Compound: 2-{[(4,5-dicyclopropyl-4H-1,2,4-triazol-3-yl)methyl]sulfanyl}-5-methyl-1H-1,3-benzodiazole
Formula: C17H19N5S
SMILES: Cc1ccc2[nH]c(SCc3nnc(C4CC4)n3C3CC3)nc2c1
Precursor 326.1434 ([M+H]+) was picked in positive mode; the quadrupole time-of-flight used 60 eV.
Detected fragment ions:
strong (>30%): 68.050 77.039 78.035 80.050 93.045 93.058 94.066 119.061 121.064 122.071 124.088 133.077 134.072 146.072 147.079 160.087
CCS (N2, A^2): 181.0
